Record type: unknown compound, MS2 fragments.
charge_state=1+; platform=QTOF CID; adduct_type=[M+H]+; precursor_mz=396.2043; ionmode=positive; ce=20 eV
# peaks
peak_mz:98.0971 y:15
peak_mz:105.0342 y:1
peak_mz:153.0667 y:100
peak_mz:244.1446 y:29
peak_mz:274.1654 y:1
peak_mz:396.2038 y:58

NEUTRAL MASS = 395.1957
PRECURSOR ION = C21H26N5O3+
FRAGMENTS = 244.1446 C14H18N3O+, 153.0667 C7H9N2O2+, 98.0971 C6H12N+
FORMULA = C21H25N5O3
RDBE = 12
GROUPS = amide; benzene ring
SMILES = Cc1noc(CCCC(=O)N2CCCCCC2c2noc(-c3ccccc3)n2)n1
